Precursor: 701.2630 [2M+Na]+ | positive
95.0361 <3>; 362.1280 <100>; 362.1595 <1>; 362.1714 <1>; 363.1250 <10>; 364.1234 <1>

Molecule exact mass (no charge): 339.1365
Formula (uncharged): C14H21N5O3S
Q: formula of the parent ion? C28H42N10NaO6S2+
Compute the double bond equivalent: 7
Substructures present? amide, sulfonamide, pyridine, pyrazole
What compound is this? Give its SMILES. CCN(CC(=O)N(C)C)S(=O)(=O)c1cnc2c(c1)c(C)nn2C
Instrument: Bruker timsTOF Pro 2
Which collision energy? 60 eV
Collision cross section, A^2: 272.6
